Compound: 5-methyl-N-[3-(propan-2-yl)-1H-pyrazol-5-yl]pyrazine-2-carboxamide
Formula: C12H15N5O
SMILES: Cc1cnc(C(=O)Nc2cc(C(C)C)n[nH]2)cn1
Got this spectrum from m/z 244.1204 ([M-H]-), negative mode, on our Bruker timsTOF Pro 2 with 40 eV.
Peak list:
tall: 134.0364 [C6H4N3O-],135.0438 [C6H5N3O-],150.0674 [C7H8N3O-]
